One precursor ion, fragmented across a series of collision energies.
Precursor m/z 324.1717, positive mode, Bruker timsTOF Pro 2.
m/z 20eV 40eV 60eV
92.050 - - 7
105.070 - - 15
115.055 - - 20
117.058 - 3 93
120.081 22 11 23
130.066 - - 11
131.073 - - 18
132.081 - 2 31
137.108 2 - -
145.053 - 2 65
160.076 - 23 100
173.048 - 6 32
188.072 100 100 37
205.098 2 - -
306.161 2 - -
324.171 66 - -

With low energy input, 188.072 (C11H10NO2+) is the prominent product ion; with high energy input, 160.076 (C10H10NO+) is.
Q: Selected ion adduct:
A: [M+H]+
Q: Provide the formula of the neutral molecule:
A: C19H21N3O2
Q: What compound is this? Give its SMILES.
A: Cc1ccc(C(C)NC(=O)c2ccc3c(c2)C(C)(C)C(=O)N3)nc1
